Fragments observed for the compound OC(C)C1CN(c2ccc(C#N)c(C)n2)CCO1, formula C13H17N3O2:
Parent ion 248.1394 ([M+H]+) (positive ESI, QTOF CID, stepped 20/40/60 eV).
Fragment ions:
    90.035:19
    117.045:37
    133.076:9
    134.073:4
    146.072:7
    158.072:8
    160.087:100
    172.087:11
    174.103:6
    186.103:9
    230.129:31
    248.140:35
